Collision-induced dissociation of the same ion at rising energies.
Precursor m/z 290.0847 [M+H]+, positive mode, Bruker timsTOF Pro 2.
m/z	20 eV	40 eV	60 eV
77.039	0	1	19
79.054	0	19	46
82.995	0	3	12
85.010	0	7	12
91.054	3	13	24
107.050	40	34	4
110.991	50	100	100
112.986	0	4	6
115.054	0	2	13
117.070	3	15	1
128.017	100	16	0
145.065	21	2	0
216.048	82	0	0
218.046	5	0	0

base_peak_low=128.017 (C5H6NOS+); base_peak_high=110.991 (C5H3OS+)
1. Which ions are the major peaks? 216.048 C12H10NOS+; 145.065 C10H9O+; 128.017 C5H6NOS+; 117.070 C9H9+; 115.054 C9H7+; 110.991 C5H3OS+; 91.054 C7H7+; 85.010 C4H5S+
2. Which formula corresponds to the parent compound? C15H15NO3S
3. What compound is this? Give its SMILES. CC(C(=O)O)C(NC(=O)c1cccs1)c1ccccc1
